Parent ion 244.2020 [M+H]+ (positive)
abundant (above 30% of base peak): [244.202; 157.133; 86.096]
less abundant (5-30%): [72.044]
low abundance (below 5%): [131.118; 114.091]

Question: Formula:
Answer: C12H25N3O2
Question: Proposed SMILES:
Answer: CCC(C)C(N)C(=O)NCCN1CCOCC1
Question: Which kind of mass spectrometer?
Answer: Orbitrap ID-X
Question: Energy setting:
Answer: NCE 20
